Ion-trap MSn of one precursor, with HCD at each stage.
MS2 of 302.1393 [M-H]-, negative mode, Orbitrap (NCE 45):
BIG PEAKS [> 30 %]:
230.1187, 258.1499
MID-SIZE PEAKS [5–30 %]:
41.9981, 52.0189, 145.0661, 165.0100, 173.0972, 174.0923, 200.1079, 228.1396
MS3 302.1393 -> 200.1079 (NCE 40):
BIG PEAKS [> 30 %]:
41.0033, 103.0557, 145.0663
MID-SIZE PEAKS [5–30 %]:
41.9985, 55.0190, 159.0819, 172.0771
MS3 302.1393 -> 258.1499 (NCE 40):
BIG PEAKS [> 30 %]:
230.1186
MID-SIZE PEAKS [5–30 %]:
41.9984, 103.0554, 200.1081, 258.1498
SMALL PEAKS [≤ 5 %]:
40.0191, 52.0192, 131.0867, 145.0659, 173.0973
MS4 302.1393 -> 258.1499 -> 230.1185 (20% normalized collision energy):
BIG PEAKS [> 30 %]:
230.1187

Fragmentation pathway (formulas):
C17H20NO4- -(C4H6O3)-> C13H14NO-
C17H20NO4- -(CO2)-> C16H20NO2- -(C2H4)-> C14H16NO2-
1. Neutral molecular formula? C17H21NO4
2. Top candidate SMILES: C1(c2ccc(C(=O)NC3(C(=O)O)CCOCC3)cc2)CCC1
